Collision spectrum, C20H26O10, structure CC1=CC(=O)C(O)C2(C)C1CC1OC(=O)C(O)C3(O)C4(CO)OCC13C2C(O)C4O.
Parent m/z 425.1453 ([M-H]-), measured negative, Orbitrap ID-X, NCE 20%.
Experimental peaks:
253.1222  5
275.1281  8 <C16H19O4->
285.1122  5 <C17H17O4->
287.1282  20 <C17H19O4->
315.1222  9 <C18H19O5->
331.1192  7 <C18H19O6->
347.1130  6 <C18H19O7->
359.1134  21 <C19H19O7->
377.1235  53 <C19H21O8->
389.1239  33 <C20H21O8->
407.1346  100 <C20H23O9->
